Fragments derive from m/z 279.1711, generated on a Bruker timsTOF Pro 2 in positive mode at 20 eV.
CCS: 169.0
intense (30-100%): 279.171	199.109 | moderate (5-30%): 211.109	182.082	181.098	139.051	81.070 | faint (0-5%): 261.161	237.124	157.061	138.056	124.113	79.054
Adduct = [M+H]+
Candidate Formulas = C8H22N8OS (+0.3 ppm), C15H22N2O3 (+2.8 ppm), C15H22F4 (-7.0 ppm), C12H26N2O3S (-9.3 ppm); 13 CHNOPSFCl formulas within 10 ppm
Formula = C15H22N2O3
Fragments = 237.124 C12H17N2O3+, 211.109 C10H15N2O3+, 199.109 C9H15N2O3+, 182.082 C9H12NO3+, 181.098 C9H13N2O2+, 139.051 C6H7N2O2+, 81.070 C6H9+
Groups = amide, morpholine
Smiles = CC(C)c1cc(C(=O)N2CCOC3(CCCC3)C2)on1
